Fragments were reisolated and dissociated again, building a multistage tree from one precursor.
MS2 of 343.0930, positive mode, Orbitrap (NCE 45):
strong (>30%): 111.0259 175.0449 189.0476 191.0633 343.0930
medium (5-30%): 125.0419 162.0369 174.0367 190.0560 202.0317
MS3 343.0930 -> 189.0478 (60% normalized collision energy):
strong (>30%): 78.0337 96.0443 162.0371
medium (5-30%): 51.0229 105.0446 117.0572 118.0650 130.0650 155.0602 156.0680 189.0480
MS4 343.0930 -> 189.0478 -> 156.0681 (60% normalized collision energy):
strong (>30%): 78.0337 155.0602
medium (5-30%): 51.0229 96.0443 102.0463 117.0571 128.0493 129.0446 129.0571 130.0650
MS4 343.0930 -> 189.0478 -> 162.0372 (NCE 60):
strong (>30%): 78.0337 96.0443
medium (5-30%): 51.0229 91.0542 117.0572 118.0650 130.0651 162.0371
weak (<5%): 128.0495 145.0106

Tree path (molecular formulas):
C18H19N2OS2+ -(C8H10OS)-> C10H9N2S+ -(HS)-> C10H8N2+
C18H19N2OS2+ -(C8H10OS)-> C10H9N2S+ -(CHN)-> C9H8NS+
Note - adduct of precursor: [M+H]+. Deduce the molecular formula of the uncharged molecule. C18H18N2OS2. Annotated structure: c1(-c2cc(CNC(=O)CCc3sccc3C)ccn2)ccsc1.
